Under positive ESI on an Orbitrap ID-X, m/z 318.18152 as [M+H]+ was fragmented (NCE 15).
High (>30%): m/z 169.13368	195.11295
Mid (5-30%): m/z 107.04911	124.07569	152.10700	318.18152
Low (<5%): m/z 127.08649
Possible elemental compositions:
C8H25FN7O3P (+0.6 ppm), C17H23N3O3 (+1.0 ppm), C12H24ClN7O (+3.6 ppm); 13 CHNOPSFCl formulas within 5 ppm
What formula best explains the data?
C17H23N3O3
Note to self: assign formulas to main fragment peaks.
195.11295 C10H15N2O2+; 169.13368 C9H17N2O+; 152.10700 C9H14NO+; 124.07569 C7H10NO+; 107.04911 C7H7O+
Write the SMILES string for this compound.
O=C(NCc1cccc(O)c1)NC1CCN(C(=O)C2CC2)CC1
